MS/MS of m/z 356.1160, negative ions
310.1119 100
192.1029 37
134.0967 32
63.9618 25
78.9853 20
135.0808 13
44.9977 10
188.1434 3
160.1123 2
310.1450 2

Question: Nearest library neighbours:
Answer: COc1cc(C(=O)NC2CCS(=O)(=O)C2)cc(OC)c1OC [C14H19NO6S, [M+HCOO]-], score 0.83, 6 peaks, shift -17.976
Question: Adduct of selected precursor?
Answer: [M+HCOO]-
Question: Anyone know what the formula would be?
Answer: C15H21NO4S
Question: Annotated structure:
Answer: CC(C)c1ccc(OCC(=O)NC2CCS(=O)(=O)C2)cc1
Question: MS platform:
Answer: Orbitrap ID-X
Question: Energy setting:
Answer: NCE 15/20/60 merged
